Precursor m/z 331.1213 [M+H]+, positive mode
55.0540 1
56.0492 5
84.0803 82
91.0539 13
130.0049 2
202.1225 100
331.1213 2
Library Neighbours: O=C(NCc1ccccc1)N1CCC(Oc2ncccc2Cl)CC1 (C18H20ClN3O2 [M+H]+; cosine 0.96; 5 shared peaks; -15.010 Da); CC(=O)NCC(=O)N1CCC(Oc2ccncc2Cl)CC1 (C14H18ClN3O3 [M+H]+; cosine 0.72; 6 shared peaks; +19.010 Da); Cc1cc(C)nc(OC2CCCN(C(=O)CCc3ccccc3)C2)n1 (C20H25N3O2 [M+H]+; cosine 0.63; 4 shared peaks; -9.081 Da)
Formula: C18H19ClN2O2
Diagnostic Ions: 91.0539 = benzyl/tropylium; 84.0803 = tetrahydropyridinium (piperidine type)
Smiles: O=C(Cc1ccccc1)N1CCCC(Oc2ccncc2Cl)C1
Instrument: Orbitrap ID-X
Collision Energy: merged NCE 15/20/60
